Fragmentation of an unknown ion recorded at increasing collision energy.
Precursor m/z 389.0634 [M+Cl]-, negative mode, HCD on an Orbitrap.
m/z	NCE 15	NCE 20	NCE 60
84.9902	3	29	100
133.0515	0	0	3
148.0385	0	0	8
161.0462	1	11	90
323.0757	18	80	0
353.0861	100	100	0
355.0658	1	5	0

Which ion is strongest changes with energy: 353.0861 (C15H12F3N4O3-) at the low end, 84.9902 (CF3O-) at the high end.
Question: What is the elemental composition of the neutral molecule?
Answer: C15H13F3N4O3
Question: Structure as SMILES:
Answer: Cc1noc2ncnc(NC(CO)c3ccccc3OC(F)(F)F)c12
Question: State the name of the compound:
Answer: 2-({3-methyl-[1,2]oxazolo[5,4-d]pyrimidin-4-yl}amino)-2-[2-(trifluoromethoxy)phenyl]ethan-1-ol
